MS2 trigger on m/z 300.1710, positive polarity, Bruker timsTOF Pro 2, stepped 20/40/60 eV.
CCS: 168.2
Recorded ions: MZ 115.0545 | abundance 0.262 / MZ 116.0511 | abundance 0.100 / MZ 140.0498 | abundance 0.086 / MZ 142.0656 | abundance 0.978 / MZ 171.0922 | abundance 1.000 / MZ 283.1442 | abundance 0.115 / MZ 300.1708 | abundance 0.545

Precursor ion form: [M+H]+
Assign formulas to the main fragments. 283.1442 C17H19N2O2+; 171.0922 C11H11N2+; 142.0656 C10H8N+; 140.0498 C10H6N+; 116.0511 C8H6N+
Which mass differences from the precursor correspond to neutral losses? H3N (ammonia) to 283.1442
Which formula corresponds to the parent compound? C17H21N3O2
Q: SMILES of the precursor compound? NC(=O)C1(CNCc2ccc3ccccc3n2)CCOCC1
